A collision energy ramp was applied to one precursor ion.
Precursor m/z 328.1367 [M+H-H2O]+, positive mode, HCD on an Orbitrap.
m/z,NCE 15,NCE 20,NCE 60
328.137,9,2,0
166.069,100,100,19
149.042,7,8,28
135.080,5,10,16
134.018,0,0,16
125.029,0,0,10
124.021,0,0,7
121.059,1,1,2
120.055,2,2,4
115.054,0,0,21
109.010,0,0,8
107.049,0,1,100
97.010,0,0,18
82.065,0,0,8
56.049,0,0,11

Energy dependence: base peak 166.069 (C9H12NS+) at low CE -> 107.049 (C7H7O+) at high CE.
{"formula": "C19H23NO3S", "smiles": "CCOc1ccc(CC(=O)NCC(O)(c2cccs2)C2CC2)cc1"}
